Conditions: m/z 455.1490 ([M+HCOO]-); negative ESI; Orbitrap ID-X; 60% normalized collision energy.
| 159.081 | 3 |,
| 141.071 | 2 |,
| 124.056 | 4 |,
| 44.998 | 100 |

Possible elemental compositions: C22H23ClN4O2 (-0.4 ppm), C12H23FN8O5S (+2.9 ppm), C14H21F3N6O5 (-4.3 ppm), C18H16F2N10 (-4.8 ppm); 87 CHNOPSFCl formulas within 5 ppm. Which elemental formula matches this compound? C22H23ClN4O2. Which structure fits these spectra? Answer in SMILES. Cc1nccn1-c1ncccc1CNC(=O)C1(c2ccccc2Cl)CCOCC1.
